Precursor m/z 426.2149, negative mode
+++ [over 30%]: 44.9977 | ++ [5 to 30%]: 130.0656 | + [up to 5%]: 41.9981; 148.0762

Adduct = [M+HCOO]-
Formula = C21H27N5O2
Fragments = 130.0656 C9H8N-
Diagnostic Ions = 41.9981 = cyanate
Groups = alcohol, tertiary amine, urea, benzene ring, pyridine, piperazine
Smiles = CN1CCN(c2ccc(CNC(=O)NC3c4ccccc4CC3O)cn2)CC1
Name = 3-(2-hydroxy-2,3-dihydro-1H-inden-1-yl)-1-{[6-(4-methylpiperazin-1-yl)pyridin-3-yl]methyl}urea
Instrument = Orbitrap ID-X
Collision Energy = NCE 60%
